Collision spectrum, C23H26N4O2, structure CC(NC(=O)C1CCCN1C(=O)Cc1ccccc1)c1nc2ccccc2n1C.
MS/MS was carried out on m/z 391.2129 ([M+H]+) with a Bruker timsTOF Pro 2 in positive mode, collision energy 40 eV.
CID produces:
over 30% at m/z 70.065 159.092.
5 to 30% at m/z 188.108.
up to 5% at m/z 91.055 133.076 176.119 273.171.
